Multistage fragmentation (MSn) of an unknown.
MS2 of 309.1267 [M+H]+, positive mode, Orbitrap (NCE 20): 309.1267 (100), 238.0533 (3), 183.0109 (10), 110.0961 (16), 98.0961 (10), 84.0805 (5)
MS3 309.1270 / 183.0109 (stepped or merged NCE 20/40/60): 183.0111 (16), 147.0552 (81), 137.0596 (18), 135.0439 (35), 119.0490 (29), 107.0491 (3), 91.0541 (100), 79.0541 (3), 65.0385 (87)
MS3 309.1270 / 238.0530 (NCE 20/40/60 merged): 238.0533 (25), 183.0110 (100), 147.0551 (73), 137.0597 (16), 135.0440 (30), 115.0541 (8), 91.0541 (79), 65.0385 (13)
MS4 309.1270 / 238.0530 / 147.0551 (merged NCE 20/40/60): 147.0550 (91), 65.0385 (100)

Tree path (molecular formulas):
C15H21N2O3S+, minus C7H14N2 gives C8H7O3S+
C15H21N2O3S+, minus C4H9N gives C11H12NO3S+
Q: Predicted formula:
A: C15H20N2O3S
Q: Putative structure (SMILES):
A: O=S(=O)(c1ccc2c(c1)CCO2)N1CC(N2CCCC2)C1
